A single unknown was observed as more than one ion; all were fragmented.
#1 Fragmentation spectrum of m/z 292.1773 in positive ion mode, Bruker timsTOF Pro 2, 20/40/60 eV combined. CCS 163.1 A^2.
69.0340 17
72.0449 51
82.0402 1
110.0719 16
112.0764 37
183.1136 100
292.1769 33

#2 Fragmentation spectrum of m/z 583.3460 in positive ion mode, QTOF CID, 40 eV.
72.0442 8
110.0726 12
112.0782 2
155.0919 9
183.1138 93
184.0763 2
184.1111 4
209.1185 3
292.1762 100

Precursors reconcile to 291.1700 from 292.1773 as [M+H]+; 291.1694 from 583.3460 as [2M+H]+.
Deduce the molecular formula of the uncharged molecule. C14H21N5O2. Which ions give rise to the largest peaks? from the [M+H]+ precursor, 183.1136 C9H15N2O2+, 112.0764 C6H10NO+, 110.0719 C5H8N3+, 72.0449 C3H6NO+, 69.0340 C4H5O+. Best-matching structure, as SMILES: CC1CC(=O)NC(C(=O)NCCn2cnnc2C2CC2)C1.
